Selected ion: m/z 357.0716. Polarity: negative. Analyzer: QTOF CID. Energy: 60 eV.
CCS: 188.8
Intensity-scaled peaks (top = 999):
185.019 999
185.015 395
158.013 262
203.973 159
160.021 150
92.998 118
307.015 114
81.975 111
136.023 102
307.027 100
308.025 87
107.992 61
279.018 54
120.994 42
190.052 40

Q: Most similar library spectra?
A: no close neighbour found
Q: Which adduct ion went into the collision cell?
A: [M-H]-
Q: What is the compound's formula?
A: C18H15FN2O3S
Q: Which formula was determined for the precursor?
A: C18H14FN2O3S-
Q: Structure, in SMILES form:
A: COc1cc(F)c(NC(=O)c2cnc(-c3ccccc3)s2)cc1OC
Q: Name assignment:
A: N-(2-fluoro-4,5-dimethoxyphenyl)-2-phenyl-1,3-thiazole-5-carboxamide
